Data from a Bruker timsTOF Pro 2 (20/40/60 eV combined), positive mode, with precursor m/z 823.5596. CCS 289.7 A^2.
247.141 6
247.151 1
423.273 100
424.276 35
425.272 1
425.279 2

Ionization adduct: [2M+Na]+. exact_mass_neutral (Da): 400.2838. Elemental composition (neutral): C23H36N4O2. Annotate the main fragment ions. 423.273 C23H36N4NaO2+.
